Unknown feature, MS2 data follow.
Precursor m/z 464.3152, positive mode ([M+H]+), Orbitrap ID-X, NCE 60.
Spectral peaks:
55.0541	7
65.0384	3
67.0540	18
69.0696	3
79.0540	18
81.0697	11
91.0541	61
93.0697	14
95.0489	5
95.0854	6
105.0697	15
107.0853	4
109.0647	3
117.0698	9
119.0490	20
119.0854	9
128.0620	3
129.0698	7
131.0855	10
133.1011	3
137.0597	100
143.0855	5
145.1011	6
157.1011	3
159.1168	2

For [M+H]+ the neutral molecule weighs 464.3152 - 1.0073 = 463.3079.
Against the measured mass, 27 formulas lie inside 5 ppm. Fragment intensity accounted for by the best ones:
C24H42N5O2P +0.7 ppm, 100%
C30H41NO3 -1.6 ppm, 100%
C23H38FN7O2 +1.8 ppm, 100%
Candidate C30H41NO3 preferred (-1.6 ppm, RDBE 11); candidates such as C24H42N5O2P achieve the same coverage only with more heteroatom kinds.
Which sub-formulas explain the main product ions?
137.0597 C8H9O2+, loss of C22H33NO
131.0855 C10H11+, loss of C20H31NO3
119.0490 C8H7O+, loss of C22H35NO2
105.0697 C8H9+, loss of C22H33NO3
93.0697 C7H9+, loss of C23H33NO3
91.0541 C7H7+, loss of C23H35NO3; benzyl/tropylium
81.0697 C6H9+, loss of C24H33NO3
79.0540 C6H7+, loss of C24H35NO3
67.0540 C5H7+, loss of C25H35NO3
Fragment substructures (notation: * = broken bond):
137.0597 *CCc1ccc(O)c(O)c1
93.0697 *C=CCC=CCC
67.0540 *CC=CCC
The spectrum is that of dopamine-C22:6, C30H41NO3, SMILES CCC=CCC=CCC=CCC=CCC=CCC=CCCC(=O)NCCc1ccc(O)c(O)c1.
